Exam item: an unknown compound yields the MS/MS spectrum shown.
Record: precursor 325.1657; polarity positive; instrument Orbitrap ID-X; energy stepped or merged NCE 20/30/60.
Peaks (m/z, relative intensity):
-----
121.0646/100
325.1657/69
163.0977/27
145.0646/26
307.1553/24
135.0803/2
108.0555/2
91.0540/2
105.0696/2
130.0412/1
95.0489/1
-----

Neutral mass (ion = [M+H]+): 325.1657 - 1.0073 = 324.1584 Da.
5 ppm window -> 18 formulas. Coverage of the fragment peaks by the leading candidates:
C18H20N4O2 -0.6 ppm, 100%
C9H22FN8O2P -1.0 ppm, 86%
C13H21ClN8 +2.0 ppm, 87%
C11H17FN10O +4.1 ppm, 100%
C15H21FN4O3 -4.1 ppm, 100%
Coverage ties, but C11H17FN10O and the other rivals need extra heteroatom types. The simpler C18H20N4O2 is right (-0.6 ppm; RDBE 11).
Main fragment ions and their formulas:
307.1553 C18H19N4O+, loss of water (H2O)
163.0977 C8H11N4+, loss of C10H10O2
145.0646 C10H9O+, loss of C8H12N4O
121.0646 C8H9O+, loss of C10H12N4O; methoxybenzyl
Identity: N-{2-ETHYL-[1,2,4]TRIAZOLO[1,5-A]PYRIDIN-8-YL}-3-(4-METHOXYPHENYL)PROPANAMIDE, C18H20N4O2, structure CCc1nc2c(NC(=O)CCc3ccc(OC)cc3)cccn2n1.
